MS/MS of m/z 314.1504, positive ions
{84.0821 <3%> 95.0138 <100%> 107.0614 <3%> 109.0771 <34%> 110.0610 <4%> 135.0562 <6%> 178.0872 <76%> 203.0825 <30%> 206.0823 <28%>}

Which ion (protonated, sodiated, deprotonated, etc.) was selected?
[M+H]+
Exact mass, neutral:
313.1426
State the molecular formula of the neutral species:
C17H19N3O3
Key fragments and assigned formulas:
178.0872 C10H12NO2+, 109.0771 C6H9N2+, 95.0138 C5H3O2+
Compound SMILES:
Cc1ncccc1NC(=O)C1CCCCN1C(=O)c1ccco1
MS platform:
Bruker timsTOF Pro 2
Energy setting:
40 eV
CCS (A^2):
175.3
